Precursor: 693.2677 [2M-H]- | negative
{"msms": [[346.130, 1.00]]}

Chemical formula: C18H21NO6. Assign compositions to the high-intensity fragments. 346.130 C18H20NO6-. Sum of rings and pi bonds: 9. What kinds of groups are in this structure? carboxylic acid; amide; alcohol; benzene ring; piperidine. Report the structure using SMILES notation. O=C(C1CC1c1ccc2c(c1)OCCO2)N1CCC(O)(C(=O)O)CC1. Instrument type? Bruker timsTOF Pro 2. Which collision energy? 40 eV. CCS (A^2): 254.3.
